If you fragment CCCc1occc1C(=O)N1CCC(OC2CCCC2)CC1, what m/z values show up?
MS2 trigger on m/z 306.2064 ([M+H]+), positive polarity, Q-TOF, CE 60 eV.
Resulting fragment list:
strong (>30%): 79.056 81.035 81.071 91.056 108.022 109.030 137.061
medium (5-30%): 77.040 80.027 94.042 95.050 107.050 109.066 119.050
CCS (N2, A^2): 178.2
